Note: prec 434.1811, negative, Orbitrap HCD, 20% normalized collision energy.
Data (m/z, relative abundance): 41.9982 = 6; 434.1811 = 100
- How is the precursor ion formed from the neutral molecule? [M-H]-
- Based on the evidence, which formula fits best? C21H24F3N5O2
- Putative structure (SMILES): Cn1c(CNC(=O)C2CCC2)nc2c1CN(C(=O)Nc1ccc(C(F)(F)F)cc1)CC2
